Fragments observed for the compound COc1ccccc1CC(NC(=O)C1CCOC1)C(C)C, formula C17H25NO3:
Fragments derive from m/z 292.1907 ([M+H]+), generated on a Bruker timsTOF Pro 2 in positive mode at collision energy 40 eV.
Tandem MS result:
mz|Int.|ion
71.0490|3|C4H7O+
91.0545|100|C7H7+
93.0701|16|C7H9+
99.0443|10|C5H7O2+
121.0651|86|C8H9O+
Ion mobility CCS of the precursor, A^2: 165.4
